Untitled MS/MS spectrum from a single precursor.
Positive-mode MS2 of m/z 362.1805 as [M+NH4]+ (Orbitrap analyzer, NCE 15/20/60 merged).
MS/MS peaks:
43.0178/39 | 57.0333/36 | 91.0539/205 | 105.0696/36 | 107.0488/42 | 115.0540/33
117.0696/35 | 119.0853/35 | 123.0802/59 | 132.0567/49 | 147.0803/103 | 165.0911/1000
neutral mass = 344.1471
precursor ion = C16H28NO8+
fragments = 165.0911 C10H13O2+, 147.0803 C10H11O+, 91.0539 C7H7+
diagnostic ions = 91.0539 = benzyl/tropylium
formula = C16H24O8
rdbe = 5
class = Organic oxygen compounds > Organooxygen compounds > Carbohydrates and carbohydrate conjugates
groups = alcohol; methoxy; glycoside; benzene ring
smiles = C1(O)C(OC(c2ccc(OC)cc2)C(C)O)OC(CO)C(O)C1O
